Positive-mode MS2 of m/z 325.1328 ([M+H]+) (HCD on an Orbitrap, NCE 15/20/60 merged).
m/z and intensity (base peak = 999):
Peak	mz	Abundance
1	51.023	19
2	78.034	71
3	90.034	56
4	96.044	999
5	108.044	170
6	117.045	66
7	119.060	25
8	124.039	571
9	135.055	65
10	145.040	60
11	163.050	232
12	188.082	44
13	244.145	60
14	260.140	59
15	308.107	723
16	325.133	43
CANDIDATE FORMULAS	C14H20N4O3S (-0.3 ppm), C17H16F4N2 (+1.7 ppm), C22H16N2O (-2.3 ppm), C11H18F2N4O5 (+3.1 ppm), C11H21FN4O4S (-3.8 ppm); 21 CHNOPSFCl formulas within 5 ppm
FORMULA	C14H20N4O3S
SMILES	CN(CCC(C)C)C(=O)c1nc(S(N)(=O)=O)c2ccccn12
